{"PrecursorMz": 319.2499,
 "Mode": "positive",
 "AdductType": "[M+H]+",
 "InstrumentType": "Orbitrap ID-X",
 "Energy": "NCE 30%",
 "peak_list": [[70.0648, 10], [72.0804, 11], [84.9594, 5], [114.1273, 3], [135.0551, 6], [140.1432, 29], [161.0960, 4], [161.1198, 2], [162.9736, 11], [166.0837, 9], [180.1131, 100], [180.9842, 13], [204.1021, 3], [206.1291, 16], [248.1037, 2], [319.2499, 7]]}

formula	C18H30N4O
groups	urea, piperidine, pyrazole
smiles	N1(C(=O)Nc2cc(C(C)(C)C)nn2C)CCC(C)C2(CCC2)C1
